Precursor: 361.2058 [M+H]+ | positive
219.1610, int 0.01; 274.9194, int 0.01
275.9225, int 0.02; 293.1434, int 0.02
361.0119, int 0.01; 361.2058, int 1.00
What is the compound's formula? C19H28N4OS
Notes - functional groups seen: amide, thioether, pyrrolidine, pyrimidine
In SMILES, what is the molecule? Cc1ncnc(N2CC3CN(C(=O)CSC4CCCC4)CC3C2)c1C
MS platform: Orbitrap ID-X
CE: 20% (normalized)
